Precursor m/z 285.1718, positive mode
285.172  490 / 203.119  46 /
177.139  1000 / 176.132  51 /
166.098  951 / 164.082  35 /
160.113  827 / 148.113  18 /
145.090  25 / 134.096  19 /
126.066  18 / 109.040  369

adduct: [M+H]+
neutral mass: 284.1637
formula: C16H20N4O
rdbe: 9
smiles: c1ccc2c(c1)CN(C(=O)c1cn[nH]c1C)C(C)CN2C
instrument: Bruker timsTOF Pro 2
collision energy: 20 eV
ccs: 163.2
